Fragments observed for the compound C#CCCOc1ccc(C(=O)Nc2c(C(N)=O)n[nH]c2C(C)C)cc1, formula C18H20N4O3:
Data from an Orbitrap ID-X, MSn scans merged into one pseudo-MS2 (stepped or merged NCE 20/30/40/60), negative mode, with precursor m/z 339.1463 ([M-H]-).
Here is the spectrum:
93.0345   1.00 "C6H5O-" / 244.1089   0.97 "C13H14N3O2-" / 339.1456   0.90 "C18H19N4O3-" / 296.1401   0.57 "C17H18N3O2-" / 149.0832   0.52 "C7H9N4-" / 321.1355   0.50 "C18H17N4O2-" / 124.0879   0.33 "C6H10N3-" / 41.9981   0.27 "CNO-"
